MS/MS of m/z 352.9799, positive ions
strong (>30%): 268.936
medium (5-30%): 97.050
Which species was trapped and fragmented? [M+H]+
Chemical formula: C13H10BrClN4O
Determine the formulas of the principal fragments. 268.936 C11H7BrClO+; 97.050 C3H5N4+
Q: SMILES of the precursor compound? Clc1cc(Br)ccc1-c1ccc(CNc2ncn[nH]2)o1
Instrument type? Orbitrap ID-X
Collision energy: 20% (normalized)
